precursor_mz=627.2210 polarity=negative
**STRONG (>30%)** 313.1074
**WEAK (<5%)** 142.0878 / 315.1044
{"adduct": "[2M-H]-", "neutral_mass": "314.1146", "formula": "C13H19ClN4O3", "fragments": "313.1074 C13H18ClN4O3-; 142.0878 C7H12NO2-", "name": "1-{[(4-chloro-1-methyl-1H-pyrazol-3-yl)methyl]carbamoyl}-5-methylpiperidine-3-carboxylic acid", "smiles": "OC(=O)C1CC(C)CN(C(=O)NCc2nn(C)cc2Cl)C1", "instrument": "Bruker timsTOF Pro 2", "collision_energy": "20 eV", "ccs": "233.9"}
